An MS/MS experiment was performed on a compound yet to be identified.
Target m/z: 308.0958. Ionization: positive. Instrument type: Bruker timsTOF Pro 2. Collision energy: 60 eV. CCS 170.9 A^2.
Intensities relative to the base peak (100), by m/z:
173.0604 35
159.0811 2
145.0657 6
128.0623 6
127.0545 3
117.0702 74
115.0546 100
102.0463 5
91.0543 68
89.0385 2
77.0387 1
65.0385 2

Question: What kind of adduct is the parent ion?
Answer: [M+H]+
Question: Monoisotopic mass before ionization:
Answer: 307.0878
Question: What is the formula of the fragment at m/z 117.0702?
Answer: C9H9+
Question: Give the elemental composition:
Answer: C15H17NO4S
Question: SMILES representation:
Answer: c12ccc(C)cc1oc(C(=O)NC1CCS(=O)(=O)C1)c2C
